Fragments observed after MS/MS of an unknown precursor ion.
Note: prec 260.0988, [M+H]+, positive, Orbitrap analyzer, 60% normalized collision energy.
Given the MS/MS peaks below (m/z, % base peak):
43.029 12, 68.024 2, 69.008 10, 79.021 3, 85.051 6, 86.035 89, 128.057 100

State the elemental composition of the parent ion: C8H14N5O5+
Which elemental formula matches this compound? C8H13N5O5
Report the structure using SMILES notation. Nc1nc(N)n(C2OC(CO)C(O)C2O)c(=O)n1
What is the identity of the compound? 6-Amino-5-azacytidine
